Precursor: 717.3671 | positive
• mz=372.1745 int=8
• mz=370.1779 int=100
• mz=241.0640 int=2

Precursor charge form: [2M+Na]+. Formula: C15H29N3O4S. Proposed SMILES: C1(CC)CN(C(=O)NCC2CCN(S(C)(=O)=O)CC2)CC(C)O1. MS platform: Bruker timsTOF Pro 2. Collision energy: stepped 20/40/60 eV. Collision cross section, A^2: 264.3.
